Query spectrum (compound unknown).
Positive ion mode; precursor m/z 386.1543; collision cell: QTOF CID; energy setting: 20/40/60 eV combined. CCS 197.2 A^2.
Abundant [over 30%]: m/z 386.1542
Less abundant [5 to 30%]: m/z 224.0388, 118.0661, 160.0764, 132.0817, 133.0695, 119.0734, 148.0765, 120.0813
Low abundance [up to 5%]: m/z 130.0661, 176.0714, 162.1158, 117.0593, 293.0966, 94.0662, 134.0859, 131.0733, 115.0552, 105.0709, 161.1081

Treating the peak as [M+H]+ leaves a neutral of 386.1543 - 1.0073 = 385.1470 Da.
Candidate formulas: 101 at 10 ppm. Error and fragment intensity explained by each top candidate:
C17H24FN3O4S -0.3 ppm, 100%
C13H23N9OS2 +0.8 ppm, 100%
C15H18F3N7O2 -1.0 ppm, 100%
C20H23N3O3S +2.6 ppm, 100%
C12H19F4N7O3 -4.0 ppm, 100%
In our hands C20H23N3O3S and C13H23N9OS2 covered the product ions equally; we went with C20H23N3O3S (+2.6 ppm, RDBE 11).
Proposed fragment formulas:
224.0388 C10H10NO3S+, loss of C10H14N2
160.0764 C10H10NO+, loss of C10H14N2O2S
148.0765 C9H10NO+, loss of C11H14N2O2S
132.0817 C9H10N+, loss of C11H14N2O3S
120.0813 C8H10N+, loss of C12H14N2O3S
119.0734 C8H9N+, loss of C12H15N2O3S
118.0661 C8H8N+, loss of C12H16N2O3S
Conclusion: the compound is O=C1CCCc2cc(S(=O)(=O)N3CCC(Nc4ccccc4)C3)ccc2N1, formula C20H23N3O3S.
